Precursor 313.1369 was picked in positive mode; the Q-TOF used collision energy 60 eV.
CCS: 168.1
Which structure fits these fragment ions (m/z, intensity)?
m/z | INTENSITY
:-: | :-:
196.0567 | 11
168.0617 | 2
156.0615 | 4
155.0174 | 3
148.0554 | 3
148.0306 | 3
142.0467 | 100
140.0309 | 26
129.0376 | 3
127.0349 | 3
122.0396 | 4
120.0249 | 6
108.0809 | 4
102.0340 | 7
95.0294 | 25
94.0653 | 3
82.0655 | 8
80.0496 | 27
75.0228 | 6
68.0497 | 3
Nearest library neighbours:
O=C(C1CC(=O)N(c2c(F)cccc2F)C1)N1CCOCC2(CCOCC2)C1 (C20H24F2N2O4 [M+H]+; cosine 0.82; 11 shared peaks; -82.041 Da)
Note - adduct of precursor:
[M+H]+
What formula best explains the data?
C15H18F2N2O3
Which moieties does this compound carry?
lactam, alcohol, tertiary amine, benzene ring, pyrrolidine, aryl fluoride
Enter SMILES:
O=C1C(N2CC(O)CC2CO)CCN1c1c(F)cccc1F
